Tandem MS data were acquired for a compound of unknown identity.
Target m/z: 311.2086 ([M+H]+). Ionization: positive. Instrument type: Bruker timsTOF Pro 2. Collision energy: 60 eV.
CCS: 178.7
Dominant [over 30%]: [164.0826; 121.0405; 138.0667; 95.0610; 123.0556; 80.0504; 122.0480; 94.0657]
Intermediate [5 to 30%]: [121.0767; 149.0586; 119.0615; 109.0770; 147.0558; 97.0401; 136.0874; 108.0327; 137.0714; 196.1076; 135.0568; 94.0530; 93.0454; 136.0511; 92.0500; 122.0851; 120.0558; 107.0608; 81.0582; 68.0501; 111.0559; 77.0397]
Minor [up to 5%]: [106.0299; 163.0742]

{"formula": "C15H26N4O3", "rdbe": "5", "smiles": "COCCn1nc(C)c(NC(=O)N2CCCOC(C)C2)c1C", "name": "N-[1-(2-methoxyethyl)-3,5-dimethyl-1H-pyrazol-4-yl]-2-methyl-1,4-oxazepane-4-carboxamide"}
